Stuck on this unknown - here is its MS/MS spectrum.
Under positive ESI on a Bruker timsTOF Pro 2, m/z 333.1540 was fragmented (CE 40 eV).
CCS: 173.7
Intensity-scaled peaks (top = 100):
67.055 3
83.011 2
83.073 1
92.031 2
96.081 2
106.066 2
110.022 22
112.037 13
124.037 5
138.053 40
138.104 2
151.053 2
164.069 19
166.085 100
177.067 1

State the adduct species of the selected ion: [M+H]+
Molecular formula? C14H19F3N4O2
Give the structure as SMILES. COc1ncc(NC2CCN(CC(F)(F)F)CC2)cc1C(N)=O
So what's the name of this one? 2-methoxy-5-{[1-(2,2,2-trifluoroethyl)piperidin-4-yl]amino}pyridine-3-carboxamide
